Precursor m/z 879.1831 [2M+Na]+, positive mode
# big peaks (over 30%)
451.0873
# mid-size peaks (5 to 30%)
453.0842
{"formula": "C20H20N4O3S2", "instrument": "Bruker timsTOF Pro 2", "collision_energy": "stepped 20/40/60 eV", "ccs": "282.3"}
